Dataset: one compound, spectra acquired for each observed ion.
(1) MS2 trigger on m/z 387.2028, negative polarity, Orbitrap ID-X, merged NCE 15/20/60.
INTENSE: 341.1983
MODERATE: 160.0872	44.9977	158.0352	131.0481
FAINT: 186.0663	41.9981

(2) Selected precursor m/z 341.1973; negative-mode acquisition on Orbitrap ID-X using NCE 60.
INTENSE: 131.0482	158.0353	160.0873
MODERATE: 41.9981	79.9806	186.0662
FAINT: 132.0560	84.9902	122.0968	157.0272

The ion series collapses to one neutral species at 342.2046 from 387.2028 as [M+HCOO]-, 342.2046 from 341.1973 as [M-H]-.
Molecular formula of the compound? C19H26N4O2. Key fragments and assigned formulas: from the [M+HCOO]- precursor, 341.1983 C19H25N4O2-, 186.0663 C10H8N3O-, 160.0872 C9H10N3-, 158.0352 C8H4N3O-, 131.0481 C7H5N3-. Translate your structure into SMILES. CCn1ncc2ccc(NC(=O)N3CCCC3C3CCOCC3)cc21.
